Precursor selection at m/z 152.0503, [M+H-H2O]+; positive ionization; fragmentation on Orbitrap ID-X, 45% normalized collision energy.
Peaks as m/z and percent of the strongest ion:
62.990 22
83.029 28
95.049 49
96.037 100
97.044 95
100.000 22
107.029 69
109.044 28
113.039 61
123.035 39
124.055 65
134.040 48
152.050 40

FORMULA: C8H8FNO2
SMILES: CNc1ccc(F)cc1C(=O)O
